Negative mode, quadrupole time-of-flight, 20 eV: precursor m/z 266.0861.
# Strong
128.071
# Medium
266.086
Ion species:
[M-H]-
Suggest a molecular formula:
C13H17NO3S
What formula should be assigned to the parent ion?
C13H16NO3S-
Can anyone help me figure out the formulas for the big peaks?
128.071 C6H10NO2-
Molecular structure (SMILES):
Cc1ccc(CC(=O)N2CCC(C)(C(=O)O)C2)s1
